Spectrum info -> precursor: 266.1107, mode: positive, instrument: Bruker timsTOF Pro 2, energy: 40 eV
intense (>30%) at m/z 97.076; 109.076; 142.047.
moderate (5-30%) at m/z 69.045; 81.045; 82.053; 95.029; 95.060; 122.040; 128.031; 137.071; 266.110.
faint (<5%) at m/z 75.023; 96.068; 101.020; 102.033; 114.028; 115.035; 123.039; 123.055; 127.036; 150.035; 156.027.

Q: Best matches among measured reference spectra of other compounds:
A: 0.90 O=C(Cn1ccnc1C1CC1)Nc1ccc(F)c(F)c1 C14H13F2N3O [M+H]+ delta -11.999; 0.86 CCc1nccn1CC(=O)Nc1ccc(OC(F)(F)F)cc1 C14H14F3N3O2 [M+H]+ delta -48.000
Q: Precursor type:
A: [M+H]+
Q: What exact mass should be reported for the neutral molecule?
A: 265.1027
Q: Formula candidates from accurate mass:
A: C8H11N9O2 (-0.6 ppm), C8H19N5OS2 (+1.2 ppm), C5H15ClF3N7 (+1.8 ppm), C13H13F2N3O (+2.8 ppm), C16H12FN3 (+7.2 ppm); 17 CHNOPSFCl formulas within 10 ppm
Q: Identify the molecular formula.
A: C13H13F2N3O
Q: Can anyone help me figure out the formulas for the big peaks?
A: 142.047 C7H6F2N+, 137.071 C7H9N2O+, 109.076 C6H9N2+, 97.076 C5H9N2+, 82.053 C4H6N2+
Q: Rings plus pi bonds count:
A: 8
Q: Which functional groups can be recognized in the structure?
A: amide; benzene ring; imidazole; aryl fluoride
Q: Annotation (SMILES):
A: CCc1nccn1CC(=O)Nc1cc(F)ccc1F
